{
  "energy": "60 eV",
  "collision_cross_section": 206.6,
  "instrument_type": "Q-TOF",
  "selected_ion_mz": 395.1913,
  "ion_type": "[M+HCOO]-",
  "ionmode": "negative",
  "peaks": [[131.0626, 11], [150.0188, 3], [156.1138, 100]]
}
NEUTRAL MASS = 350.1930
CANDIDATE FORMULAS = C15H25F3N4O2 (+0.4 ppm), C17H29ClF2N2O (-1.6 ppm), C13H30N6OS2 (+2.4 ppm), C17H34O3S2 (-5.3 ppm); 35 CHNOPSFCl formulas within 10 ppm
FORMULA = C15H25F3N4O2
FRAGMENTS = 156.1138 C7H14N3O-
SMILES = NC(=O)CN1CCC(NC(=O)NC2CCCC(C(F)(F)F)C2)CC1
NAME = 2-[4-({[3-(trifluoromethyl)cyclohexyl]carbamoyl}amino)piperidin-1-yl]acetamide
